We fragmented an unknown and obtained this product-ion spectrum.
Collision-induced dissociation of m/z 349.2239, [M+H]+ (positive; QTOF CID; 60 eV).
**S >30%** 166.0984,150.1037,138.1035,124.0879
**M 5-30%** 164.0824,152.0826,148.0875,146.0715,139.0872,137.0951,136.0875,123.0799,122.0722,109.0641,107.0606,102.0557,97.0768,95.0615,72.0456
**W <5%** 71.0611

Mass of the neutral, [M+H]+ basis: 349.2239 - 1.0073 = 348.2166 Da
Candidate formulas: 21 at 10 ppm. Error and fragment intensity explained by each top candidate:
C11H28N10OS -0.6 ppm, 87%
C18H28N4O3 +1.4 ppm, 100%
C12H29N8O2P +4.3 ppm, 96%
C11H25FN10O2 +5.8 ppm, 93%
C14H24N10O +9.1 ppm, 94%
Top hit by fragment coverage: C18H28N4O3 [+1.4 ppm, RDBE 7]
Fragments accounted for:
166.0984 C8H12N3O+, loss of C10H17NO2
150.1037 C8H12N3+, loss of C10H17NO3
148.0875 C8H10N3+, loss of C10H19NO3
138.1035 C7H12N3+, loss of C11H17NO3
136.0875 C7H10N3+, loss of C11H19NO3
124.0879 C6H10N3+, loss of C12H19NO3
123.0799 C8H11O+, loss of C10H18N4O2
122.0722 C6H8N3+, loss of C12H21NO3
102.0557 C4H8NO2+, loss of C14H21N3O
Fragment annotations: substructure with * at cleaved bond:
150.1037 *CC(*)c1ccnc(N(C)C)n1
148.0875 *CC(*)c1ccnc(N(C)C)n1
138.1035 *C(*)c1ccnc(N(C)C)n1
136.0875 *C(*)c1ccnc(N(C)C)n1
Compound: CN(C)c1nccc(C2CN(C(=O)COC3CCCCC3)CCO2)n1; Formula: C18H28N4O3
